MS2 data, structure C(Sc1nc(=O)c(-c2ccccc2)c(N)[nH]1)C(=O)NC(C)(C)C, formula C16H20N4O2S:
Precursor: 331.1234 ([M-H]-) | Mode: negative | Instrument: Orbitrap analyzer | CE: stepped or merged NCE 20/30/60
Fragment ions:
m/z=257.1392, rel_int=100; m/z=331.1216, rel_int=77; m/z=116.0496, rel_int=66; m/z=57.9750, rel_int=33; m/z=232.0535, rel_int=32; m/z=41.9979, rel_int=16; m/z=141.0448, rel_int=15; m/z=258.0326, rel_int=15
